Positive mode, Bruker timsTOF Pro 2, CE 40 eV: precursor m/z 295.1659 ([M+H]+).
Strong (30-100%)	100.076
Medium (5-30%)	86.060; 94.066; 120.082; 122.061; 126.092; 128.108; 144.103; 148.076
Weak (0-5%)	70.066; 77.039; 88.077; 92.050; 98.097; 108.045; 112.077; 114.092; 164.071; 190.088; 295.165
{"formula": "C15H22N2O4", "smiles": "CC(=O)Nc1ccc(OCC(O)CN2CCOCC2)cc1", "name": "N-{4-[2-hydroxy-3-(morpholin-4-yl)propoxy]phenyl}acetamide"}
